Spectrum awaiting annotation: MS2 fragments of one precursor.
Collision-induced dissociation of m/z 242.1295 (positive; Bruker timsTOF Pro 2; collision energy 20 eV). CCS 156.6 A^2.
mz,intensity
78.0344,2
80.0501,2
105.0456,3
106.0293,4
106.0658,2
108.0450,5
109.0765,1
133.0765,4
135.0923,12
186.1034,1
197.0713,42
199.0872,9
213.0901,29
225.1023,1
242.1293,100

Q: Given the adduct [M+H]+, what is the neutral mass? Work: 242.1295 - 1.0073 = 241.1222 Da.
The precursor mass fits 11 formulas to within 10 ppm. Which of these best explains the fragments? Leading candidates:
C6H17ClFN7 +1.8 ppm, 92%
C14H15N3O +3.0 ppm, 100%
C6H19N5O3S +5.7 ppm, 70%
C9H15F4N3 +8.3 ppm, 70%
C7H12FN9 +9.3 ppm, 92%
Fragments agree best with C14H15N3O, which has 9 rings plus double bonds and a +3.0 ppm error.
Diagnostic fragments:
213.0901 C12H11N3O+, loss of C2H5
197.0713 C12H9N2O+, loss of dimethylamine or ethylamine (C2H7N)
135.0923 C8H11N2+, loss of C6H5NO
133.0765 C8H9N2+, loss of C6H7NO
108.0450 C6H6NO+, loss of C8H10N2
The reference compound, CCN(C(=O)c1cccnc1)c1ncccc1C, has the formula C14H15N3O.
